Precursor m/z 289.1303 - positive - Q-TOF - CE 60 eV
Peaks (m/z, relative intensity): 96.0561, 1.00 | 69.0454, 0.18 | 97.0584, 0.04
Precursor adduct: [M+H]+
Determine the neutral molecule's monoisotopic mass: 288.1222
Empirical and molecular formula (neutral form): C14H16N4O3
Precursor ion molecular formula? C14H17N4O3+
Please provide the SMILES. Cn1ncc(CN2CCOc3ccccc3C2C(=O)O)n1
